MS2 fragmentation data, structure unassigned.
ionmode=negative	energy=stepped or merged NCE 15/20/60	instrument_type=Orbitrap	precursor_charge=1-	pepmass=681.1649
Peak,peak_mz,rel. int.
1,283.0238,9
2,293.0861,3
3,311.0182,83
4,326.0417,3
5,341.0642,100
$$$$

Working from [M+HCOO]-: M = 681.1649 - 44.9982 = 636.1667 Da.
550 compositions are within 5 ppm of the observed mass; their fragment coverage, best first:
C31H26F2N4O9 -0.1 ppm, 100%
C32H26Cl2N10O -0.2 ppm, 100%
C34H37Cl2F3S2 +0.2 ppm, 100%
C33H32O11S +0.3 ppm, 100%
C29H32O16 -3.7 ppm, 100%
Tie-break: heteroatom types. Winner C29H32O16 (-3.7 ppm, RDBE 14); runner-up C33H32O11S needs more element kinds.
Main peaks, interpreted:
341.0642 C18H13O7-, loss of C12H20O11
326.0417 C17H10O7-, loss of C13H23O11
Name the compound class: Isoflavonoids / Isoflavonoid O-glycosides
Our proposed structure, COc1c(OC2OC(COC3OCC(O)(CO)C3O)C(O)C(O)C2O)cc2occ(-c3ccc4c(c3)OCO4)c(=O)c2c1OC, matches the formula C29H32O16.
